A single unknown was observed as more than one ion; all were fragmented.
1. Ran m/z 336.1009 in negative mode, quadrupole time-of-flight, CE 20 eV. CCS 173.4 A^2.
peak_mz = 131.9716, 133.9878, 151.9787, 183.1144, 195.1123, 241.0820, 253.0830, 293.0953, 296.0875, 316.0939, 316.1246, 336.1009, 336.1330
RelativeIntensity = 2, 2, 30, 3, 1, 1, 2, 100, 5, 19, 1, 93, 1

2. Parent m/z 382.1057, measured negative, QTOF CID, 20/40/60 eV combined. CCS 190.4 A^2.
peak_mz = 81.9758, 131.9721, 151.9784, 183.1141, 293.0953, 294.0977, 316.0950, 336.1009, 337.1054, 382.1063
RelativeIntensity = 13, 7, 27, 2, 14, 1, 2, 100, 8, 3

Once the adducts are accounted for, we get 337.1082 from 336.1009 as [M-H]-, 337.1075 from 382.1057 as [M+HCOO]-.
formula: C13H18F3N3O2S
fragments: from the [M-H]- precursor, 316.0939 C13H16F2N3O2S-, 296.0875 C13H15FN3O2S-, 293.0953 C12H16F3N2OS-, 151.9787 C4HF3NS-
smiles: C1COC(C)(C)CC1NC(=O)NCc1nc(C(F)(F)F)cs1
